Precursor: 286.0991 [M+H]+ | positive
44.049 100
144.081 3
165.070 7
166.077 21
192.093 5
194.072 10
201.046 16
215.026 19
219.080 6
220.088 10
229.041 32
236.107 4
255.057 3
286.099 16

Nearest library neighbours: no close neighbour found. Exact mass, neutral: 285.0920. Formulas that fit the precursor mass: C17H16ClNO (-0.8 ppm), C9H20ClN3O3S (+1.5 ppm), C7H19N5O3S2 (-3.9 ppm), C13H17FNO3P (-4.2 ppm); 16 CHNOPSFCl formulas within 5 ppm. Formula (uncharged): C17H16ClNO. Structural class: Organoheterocyclic compounds > Benzoxepines > Dibenzoxepines. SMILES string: CN1CC2c3ccccc3Oc3ccc(Cl)cc3C2C1. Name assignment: Asenapine. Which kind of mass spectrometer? Orbitrap ID-X. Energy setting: 45% (normalized).
